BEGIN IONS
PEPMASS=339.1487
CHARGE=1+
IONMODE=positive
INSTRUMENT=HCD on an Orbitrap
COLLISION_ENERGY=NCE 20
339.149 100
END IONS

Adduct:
[M+H]+
Best-fit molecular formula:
C23H18N2O
